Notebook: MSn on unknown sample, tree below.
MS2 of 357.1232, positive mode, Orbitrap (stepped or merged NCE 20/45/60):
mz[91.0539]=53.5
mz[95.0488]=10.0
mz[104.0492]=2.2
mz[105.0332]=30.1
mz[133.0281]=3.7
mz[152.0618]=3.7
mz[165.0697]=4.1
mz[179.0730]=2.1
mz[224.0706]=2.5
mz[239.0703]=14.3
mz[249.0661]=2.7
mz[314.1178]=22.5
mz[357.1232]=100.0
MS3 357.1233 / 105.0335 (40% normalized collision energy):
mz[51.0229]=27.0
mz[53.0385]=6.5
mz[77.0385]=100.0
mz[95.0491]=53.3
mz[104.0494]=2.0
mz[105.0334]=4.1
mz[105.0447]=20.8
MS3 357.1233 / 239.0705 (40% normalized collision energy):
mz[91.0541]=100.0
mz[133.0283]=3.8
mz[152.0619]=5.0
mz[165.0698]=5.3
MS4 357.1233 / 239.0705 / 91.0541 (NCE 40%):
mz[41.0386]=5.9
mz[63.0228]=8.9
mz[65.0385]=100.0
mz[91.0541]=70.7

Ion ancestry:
C22H17N2O3+, minus C15H12N2O2 gives C7H5O+
- Adduct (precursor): [M+H]+
- Based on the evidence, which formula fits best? C22H16N2O3
- Report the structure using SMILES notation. O=C(OCc1ccccc1)c1cccc(-c2nnc(-c3ccccc3)o2)c1
